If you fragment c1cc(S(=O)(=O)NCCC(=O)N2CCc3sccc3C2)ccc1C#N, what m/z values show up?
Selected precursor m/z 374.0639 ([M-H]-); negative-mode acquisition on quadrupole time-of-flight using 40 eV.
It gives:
102.0337/6 C7H4N-; 109.0107/8 C6H5S-; 111.0260/6 C6H7S-; 117.0452/100
118.0290/13; 136.0230/4 C7H6NS-; 137.0301/5 C7H7NS-; 138.0378/28 C7H8NS-
146.0598/4; 153.0387/3; 165.9962/11 C7H4NO2S-; 180.0486/56 C9H10NOS-
181.0072/60 C7H5N2O2S-
